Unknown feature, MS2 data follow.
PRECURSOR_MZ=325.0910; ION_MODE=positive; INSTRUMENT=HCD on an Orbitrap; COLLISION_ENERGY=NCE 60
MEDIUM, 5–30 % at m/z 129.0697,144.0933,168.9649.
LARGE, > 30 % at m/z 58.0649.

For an [M+H]+ ion, the uncharged species has mass 325.0910 - 1.0073 = 324.0837 Da.
Allowing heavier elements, C15H21BrN2O fits at 0.0 ppm (RDBE 6).
Which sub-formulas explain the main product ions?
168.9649 C7H6Br+, loss of C8H16N2O
144.0933 C11H12+, loss of C4H10BrN2O
129.0697 C10H9+, loss of C5H13BrN2O
58.0649 C3H8N+, loss of C12H14BrNO
We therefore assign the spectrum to CC(C)(N)C(=O)NCC1(Cc2cccc(Br)c2)CC1, a compound of formula C15H21BrN2O.
